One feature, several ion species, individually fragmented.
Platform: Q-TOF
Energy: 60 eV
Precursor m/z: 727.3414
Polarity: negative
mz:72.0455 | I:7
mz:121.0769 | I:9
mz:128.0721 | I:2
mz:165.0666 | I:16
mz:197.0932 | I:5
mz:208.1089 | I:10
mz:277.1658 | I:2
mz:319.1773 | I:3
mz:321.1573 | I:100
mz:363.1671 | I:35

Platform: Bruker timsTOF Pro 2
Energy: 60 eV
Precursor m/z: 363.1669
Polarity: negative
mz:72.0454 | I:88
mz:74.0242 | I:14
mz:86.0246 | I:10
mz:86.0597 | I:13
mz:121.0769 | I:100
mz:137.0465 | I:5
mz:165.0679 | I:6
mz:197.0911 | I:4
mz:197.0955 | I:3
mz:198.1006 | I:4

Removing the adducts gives 364.1743 from 727.3414 as [2M-H]-, 364.1742 from 363.1669 as [M-H]-.
Formula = C17H24N4O5
Fragments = from the [2M-H]- precursor, 363.1671 C17H23N4O5-, 321.1573 C15H21N4O4-, 208.1089 C10H14N3O2-, 165.0666 C8H9N2O2-, 121.0769 C7H9N2-
Smiles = C1CC1c1cc(C(=O)N2CCOC(CN(CC(=O)O)C(C)=O)C2)nn1C
